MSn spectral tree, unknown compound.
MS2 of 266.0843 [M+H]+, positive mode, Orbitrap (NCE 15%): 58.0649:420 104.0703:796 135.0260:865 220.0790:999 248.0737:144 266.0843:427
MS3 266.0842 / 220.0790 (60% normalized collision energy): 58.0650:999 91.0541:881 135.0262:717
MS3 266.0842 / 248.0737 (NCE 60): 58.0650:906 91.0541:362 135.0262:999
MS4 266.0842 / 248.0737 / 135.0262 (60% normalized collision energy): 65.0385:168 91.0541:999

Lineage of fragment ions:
C13H16NO3S+, minus CH2O2 gives C12H14NOS+
C13H16NO3S+, minus H2O gives C13H14NO2S+, minus C5H7NO2 gives C8H7S+
{"formula": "C13H15NO3S", "smiles": "CC(C)(NC(=O)C1CSc2ccccc21)C(=O)O"}
